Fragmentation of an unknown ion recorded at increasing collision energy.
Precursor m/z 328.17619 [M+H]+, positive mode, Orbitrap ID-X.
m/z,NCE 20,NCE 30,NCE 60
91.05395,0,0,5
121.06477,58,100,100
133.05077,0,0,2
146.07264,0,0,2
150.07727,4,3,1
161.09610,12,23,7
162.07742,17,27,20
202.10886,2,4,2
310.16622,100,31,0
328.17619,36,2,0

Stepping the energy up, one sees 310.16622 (C17H20N5O+) lose its lead to 121.06477 (C8H9O+).
{"fragments": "310.16622 C17H20N5O+; 162.07742 C7H8N5+; 161.09610 C11H13O+; 121.06477 C8H9O+", "formula": "C17H21N5O2", "smiles": "COc1ccc(CC(C)(O)CNc2ncnc3c2ncn3C)cc1"}
